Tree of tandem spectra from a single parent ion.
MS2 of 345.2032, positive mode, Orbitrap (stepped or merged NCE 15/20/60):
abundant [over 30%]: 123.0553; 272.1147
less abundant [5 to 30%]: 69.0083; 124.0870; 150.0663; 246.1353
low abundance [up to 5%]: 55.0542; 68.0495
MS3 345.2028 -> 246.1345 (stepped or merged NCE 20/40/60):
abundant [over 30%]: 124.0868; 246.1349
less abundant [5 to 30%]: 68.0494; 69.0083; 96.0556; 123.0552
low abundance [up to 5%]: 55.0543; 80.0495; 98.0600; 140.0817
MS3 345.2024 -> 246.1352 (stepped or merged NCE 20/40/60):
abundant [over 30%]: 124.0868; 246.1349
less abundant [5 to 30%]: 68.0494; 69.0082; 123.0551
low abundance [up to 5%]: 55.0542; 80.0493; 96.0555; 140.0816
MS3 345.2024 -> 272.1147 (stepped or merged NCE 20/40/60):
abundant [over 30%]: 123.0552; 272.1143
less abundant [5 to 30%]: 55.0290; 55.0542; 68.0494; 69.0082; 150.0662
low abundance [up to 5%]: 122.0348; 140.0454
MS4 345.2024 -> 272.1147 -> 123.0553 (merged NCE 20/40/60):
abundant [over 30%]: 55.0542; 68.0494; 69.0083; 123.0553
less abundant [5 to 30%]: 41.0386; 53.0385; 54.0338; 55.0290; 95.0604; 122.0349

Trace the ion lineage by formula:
C17H25N6O2+ -(C5H9NO)-> C12H16N5O+
C17H25N6O2+ -(C5H9NO)-> C12H16N5O+
C17H25N6O2+ -(C4H11N)-> C13H14N5O2+ -(C7H7N3O)-> C6H7N2O+
1. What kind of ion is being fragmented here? [M+H]+
2. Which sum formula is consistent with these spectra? C17H24N6O2
3. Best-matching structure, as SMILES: Cc1nc(-n2nc(C3CC3)cc2NC(=O)NC(C)(C)C)[nH]c(=O)c1C
